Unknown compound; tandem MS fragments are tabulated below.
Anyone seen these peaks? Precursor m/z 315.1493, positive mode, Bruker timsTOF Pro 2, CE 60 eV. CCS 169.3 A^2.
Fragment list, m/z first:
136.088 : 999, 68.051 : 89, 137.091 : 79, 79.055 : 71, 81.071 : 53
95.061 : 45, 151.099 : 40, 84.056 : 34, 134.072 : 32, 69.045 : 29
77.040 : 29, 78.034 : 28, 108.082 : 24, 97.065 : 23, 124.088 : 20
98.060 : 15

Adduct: [M+H]+
Neutral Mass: 314.1413
Precursor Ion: C13H23N4O3S+
Fragments: 136.088 C7H10N3+; 95.061 C5H7N2+; 81.071 C6H9+; 79.055 C6H7+; 68.051 C4H6N+
Formula: C13H22N4O3S
Rdbe: 5
Groups: sulfonamide
Smiles: n1c(C)nn2c1C(NS(=O)(=O)CC1CCCCO1)CCC2
